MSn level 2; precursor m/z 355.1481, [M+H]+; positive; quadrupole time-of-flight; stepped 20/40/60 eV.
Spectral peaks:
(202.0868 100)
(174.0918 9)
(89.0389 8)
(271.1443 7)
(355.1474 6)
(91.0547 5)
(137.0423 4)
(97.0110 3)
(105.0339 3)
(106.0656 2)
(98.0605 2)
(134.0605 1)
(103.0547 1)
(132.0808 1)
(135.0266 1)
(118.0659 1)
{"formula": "C20H22N2O2S", "smiles": "O=C1CCCN1Cc1ccc(C(=O)N2CCCC2c2cccs2)cc1"}
